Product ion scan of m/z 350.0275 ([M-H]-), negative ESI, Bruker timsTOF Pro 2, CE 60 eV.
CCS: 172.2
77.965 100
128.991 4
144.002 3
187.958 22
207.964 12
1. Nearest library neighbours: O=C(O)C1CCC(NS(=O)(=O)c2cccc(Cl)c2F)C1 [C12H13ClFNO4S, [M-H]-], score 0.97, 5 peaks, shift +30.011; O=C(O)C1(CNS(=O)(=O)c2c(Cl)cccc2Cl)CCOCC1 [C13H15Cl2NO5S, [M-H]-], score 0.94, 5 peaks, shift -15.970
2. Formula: C13H15ClFNO5S
3. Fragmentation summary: 207.964 C6H4ClFNO2S-, 187.958 C6H3ClNO2S-, 128.991 C6H3ClF-, 77.965 NO2S-
4. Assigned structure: O=C(O)C1(CNS(=O)(=O)c2cccc(Cl)c2F)CCOCC1
